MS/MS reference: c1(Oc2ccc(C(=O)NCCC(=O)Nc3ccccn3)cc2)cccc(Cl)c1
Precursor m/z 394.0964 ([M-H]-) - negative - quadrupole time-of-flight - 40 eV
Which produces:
mz: [93.0459,119.0251,147.0562,203.0261,246.0324]
intensity: [1.00,0.03,0.68,0.03,0.12]
